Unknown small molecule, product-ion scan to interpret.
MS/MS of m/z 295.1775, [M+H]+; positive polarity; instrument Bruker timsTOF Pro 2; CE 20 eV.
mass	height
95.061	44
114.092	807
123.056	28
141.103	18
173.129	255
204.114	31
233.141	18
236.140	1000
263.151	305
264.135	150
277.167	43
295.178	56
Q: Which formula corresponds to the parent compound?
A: C14H22N4O3
Q: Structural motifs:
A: amide; methoxy; pyrrolidine; pyrazole
Q: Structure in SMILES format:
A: CNC(=O)C1(COC)CCCN1C(=O)Cc1cc(C)[nH]n1
Q: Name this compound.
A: 2-(methoxymethyl)-N-methyl-1-[2-(5-methyl-1H-pyrazol-3-yl)acetyl]pyrrolidine-2-carboxamide
